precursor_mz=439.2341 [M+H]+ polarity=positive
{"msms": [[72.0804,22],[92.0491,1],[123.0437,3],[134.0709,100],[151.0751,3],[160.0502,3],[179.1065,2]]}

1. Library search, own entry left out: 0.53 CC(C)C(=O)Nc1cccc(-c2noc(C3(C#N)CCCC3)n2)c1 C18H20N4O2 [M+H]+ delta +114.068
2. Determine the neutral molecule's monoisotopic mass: 438.2267
3. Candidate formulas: C24H30N4O4 (+0.3 ppm), C24H36ClFN2S (-0.8 ppm), C16H34N6O6S (+1.8 ppm), C16H34F4N4O3S (-4.5 ppm), C17H35FN6O2S2 (+4.9 ppm); 58 CHNOPSFCl formulas within 5 ppm
4. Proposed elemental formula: C24H30N4O4
5. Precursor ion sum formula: C24H31N4O4+
6. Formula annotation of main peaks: 151.0751 C9H11O2+, 134.0709 C7H8N3+, 72.0804 C4H10N+
7. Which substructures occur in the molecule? amide, benzene ring, imidazole
8. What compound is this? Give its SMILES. CCCC(NC(=O)Cc1ccc(OCC)c(OCC)c1)C(=O)Nc1nc2ccccc2[nH]1
9. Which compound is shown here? N-(1H-1,3-BENZODIAZOL-2-YL)-2-[2-(3,4-DIETHOXYPHENYL)ACETAMIDO]PENTANAMIDE
10. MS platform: Orbitrap ID-X
11. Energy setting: NCE 60
